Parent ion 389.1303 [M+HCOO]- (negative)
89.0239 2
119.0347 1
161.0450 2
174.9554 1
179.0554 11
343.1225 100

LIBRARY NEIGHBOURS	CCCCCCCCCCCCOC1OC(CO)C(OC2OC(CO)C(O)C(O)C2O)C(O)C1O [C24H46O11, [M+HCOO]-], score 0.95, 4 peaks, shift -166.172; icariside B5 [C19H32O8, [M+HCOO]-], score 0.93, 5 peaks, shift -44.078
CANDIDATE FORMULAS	C12H24O11 (+0.7 ppm), C14H21FN4O3S (+0.7 ppm), C22H17FN2O (-1.1 ppm), C13H20N4O7 (-3.2 ppm), C15H14F2N8 (+3.3 ppm); 35 CHNOPSFCl formulas within 5 ppm
FORMULA	C12H24O11
FRAGMENTS	179.0554 C6H11O6-
CLASS	Fatty acyl glycosides
NP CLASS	Carbohydrates > Saccharides
SMILES	OCC(O)C(O)C(OC1OC(CO)C(O)C(O)C1O)C(O)CO
REPORTED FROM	Helianthus annuus
INSTRUMENT	Orbitrap ID-X
COLLISION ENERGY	15% (normalized)
